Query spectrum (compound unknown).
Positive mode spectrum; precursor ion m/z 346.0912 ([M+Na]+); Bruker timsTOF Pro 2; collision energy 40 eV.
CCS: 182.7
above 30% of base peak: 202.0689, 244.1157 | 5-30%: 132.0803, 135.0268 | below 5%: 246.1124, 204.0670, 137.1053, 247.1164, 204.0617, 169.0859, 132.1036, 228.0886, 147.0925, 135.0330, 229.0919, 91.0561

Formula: C16H21NO2S2
Groups: benzene ring; thiazole
Smiles: c1(-c2csc(C(C)(C)S(C)(=O)=O)n2)ccc(C(C)C)cc1
